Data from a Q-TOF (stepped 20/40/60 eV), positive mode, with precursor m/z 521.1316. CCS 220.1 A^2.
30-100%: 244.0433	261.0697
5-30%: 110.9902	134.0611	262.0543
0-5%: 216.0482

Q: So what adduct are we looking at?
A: [2M+H]+
Q: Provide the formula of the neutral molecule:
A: C13H12N2O2S
Q: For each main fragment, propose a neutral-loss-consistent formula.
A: 244.0433 C13H10NO2S+; 134.0611 C8H8NO+; 110.9902 C5H3OS+
Q: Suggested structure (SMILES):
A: NC(=O)c1cccc(CNC(=O)c2cccs2)c1
